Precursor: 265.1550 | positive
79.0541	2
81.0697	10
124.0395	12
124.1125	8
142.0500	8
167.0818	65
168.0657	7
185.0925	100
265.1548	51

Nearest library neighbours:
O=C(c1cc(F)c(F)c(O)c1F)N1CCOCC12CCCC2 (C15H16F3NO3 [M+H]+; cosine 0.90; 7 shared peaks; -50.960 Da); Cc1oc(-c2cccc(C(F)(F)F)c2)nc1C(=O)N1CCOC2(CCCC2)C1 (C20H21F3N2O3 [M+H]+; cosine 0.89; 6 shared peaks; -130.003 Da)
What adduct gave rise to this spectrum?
[M+H]+
Give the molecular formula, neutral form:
C14H20N2O3
Can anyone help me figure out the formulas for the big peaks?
185.0925 C8H13N2O3+, 167.0818 C8H11N2O2+, 124.0395 C6H6NO2+
Can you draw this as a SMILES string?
CCc1nc(C(=O)N2CCOC3(CCCC3)C2)co1
Identify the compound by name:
9-(2-ethyl-1,3-oxazole-4-carbonyl)-6-oxa-9-azaspiro[4.5]decane
MS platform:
Bruker timsTOF Pro 2
Collision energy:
20 eV
CCS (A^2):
160.1
